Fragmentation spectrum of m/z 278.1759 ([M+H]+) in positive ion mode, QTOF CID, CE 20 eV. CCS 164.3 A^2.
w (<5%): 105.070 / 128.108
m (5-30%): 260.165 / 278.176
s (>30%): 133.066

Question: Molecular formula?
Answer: C16H23NO3
Question: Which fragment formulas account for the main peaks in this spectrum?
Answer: 260.165 C16H22NO2+; 133.066 C9H9O+
Question: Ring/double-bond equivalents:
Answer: 6
Question: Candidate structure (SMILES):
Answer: CCc1ccccc1C(=O)NCC(CO)C1CCOC1
